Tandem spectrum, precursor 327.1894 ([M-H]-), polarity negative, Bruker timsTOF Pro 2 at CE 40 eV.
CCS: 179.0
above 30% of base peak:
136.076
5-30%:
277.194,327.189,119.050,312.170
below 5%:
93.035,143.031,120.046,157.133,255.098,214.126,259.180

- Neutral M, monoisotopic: 328.1962
- State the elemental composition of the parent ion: C17H25F2N2O2-
- For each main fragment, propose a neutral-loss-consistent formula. 312.170 C16H22F2N2O2-, 277.194 C16H25N2O2-, 143.031 C7H5F2O-, 136.076 C8H10NO-, 119.050 C8H7O-, 93.035 C6H5O-
- Determine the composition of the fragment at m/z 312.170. C16H22F2N2O2-
- What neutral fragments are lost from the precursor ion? CH3 (a methyl radical) to 312.170
- Based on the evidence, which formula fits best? C17H26F2N2O2
- Rings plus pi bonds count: 5
- Which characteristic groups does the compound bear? amide, secondary amine, benzene ring
- Best-matching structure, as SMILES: CNC(CC(C)(C)C)C(=O)NC(C)c1cccc(OC(F)F)c1
